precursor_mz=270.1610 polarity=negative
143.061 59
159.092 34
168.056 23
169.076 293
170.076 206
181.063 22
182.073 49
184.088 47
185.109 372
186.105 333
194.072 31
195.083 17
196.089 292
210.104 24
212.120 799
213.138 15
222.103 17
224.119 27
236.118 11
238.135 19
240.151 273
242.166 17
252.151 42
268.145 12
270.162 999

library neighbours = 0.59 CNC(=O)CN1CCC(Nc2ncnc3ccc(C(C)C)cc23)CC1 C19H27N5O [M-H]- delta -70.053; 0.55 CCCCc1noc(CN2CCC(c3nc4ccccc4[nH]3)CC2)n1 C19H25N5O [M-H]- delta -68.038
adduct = [M-H]-
candidate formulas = C16H21N3O (-0.7 ppm), C8H23ClFN7 (-1.7 ppm), C9H18FN9 (+5.0 ppm), C14H26NO2P (-6.8 ppm), C10H23F2N3O3 (-9.1 ppm); 9 CHNOPSFCl formulas within 10 ppm
formula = C16H21N3O
rdbe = 8
smiles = CC(C)c1ccc2ncnc(NC3CC(CO)C3)c2c1
instrument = Bruker timsTOF Pro 2
collision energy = 20/40/60 eV combined
ccs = 169.8
